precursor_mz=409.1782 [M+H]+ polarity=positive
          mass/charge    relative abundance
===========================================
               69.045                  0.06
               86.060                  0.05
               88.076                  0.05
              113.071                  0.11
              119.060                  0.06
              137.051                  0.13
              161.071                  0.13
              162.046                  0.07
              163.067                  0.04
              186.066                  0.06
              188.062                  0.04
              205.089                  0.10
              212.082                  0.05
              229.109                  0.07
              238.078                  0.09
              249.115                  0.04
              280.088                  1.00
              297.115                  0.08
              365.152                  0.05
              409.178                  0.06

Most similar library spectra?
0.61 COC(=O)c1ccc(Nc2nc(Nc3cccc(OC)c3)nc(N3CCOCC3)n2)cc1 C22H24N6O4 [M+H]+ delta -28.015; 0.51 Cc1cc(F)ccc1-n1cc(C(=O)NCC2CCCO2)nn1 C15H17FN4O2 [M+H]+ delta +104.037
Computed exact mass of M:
408.1710
Based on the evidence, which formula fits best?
C21H21FN6O2
Formula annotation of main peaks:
365.152 C19H18FN6O+, 88.076 C4H10NO+, 86.060 C4H8NO+
Assigned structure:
CC(=O)c1cccc(Nc2nc(Nc3cccc(F)c3)nc(N3CCOCC3)n2)c1
MS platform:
Orbitrap ID-X
Collision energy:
NCE 60
